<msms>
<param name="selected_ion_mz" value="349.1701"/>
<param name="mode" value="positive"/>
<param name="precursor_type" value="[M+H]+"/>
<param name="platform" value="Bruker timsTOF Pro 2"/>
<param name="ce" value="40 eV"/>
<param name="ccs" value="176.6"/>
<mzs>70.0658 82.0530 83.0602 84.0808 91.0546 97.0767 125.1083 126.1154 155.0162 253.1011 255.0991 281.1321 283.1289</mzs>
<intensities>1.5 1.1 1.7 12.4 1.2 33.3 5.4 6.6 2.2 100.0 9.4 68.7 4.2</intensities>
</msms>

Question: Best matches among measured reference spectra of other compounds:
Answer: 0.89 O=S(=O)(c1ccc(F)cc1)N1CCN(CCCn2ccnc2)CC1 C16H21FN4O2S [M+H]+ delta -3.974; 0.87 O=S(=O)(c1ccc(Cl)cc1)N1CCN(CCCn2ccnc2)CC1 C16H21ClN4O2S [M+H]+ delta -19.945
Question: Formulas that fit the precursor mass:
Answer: C17H24N4O2S (+2.4 ppm), C11H26F2N4O4S (-4.2 ppm), C10H24F3N6O2P (-6.4 ppm); 55 CHNOPSFCl formulas within 10 ppm
Question: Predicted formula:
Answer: C17H24N4O2S
Question: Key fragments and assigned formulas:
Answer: 281.1321 C14H21N2O2S+; 253.1011 C12H17N2O2S+; 126.1154 C7H14N2+; 125.1083 C7H13N2+; 97.0767 C5H9N2+; 84.0808 C5H10N+
Question: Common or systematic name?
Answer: 1-[3-(1H-imidazol-1-yl)propyl]-4-(4-methylbenzenesulfonyl)piperazine
Question: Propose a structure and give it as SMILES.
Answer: c1cn(CCCN2CCN(S(=O)(=O)c3ccc(C)cc3)CC2)cn1
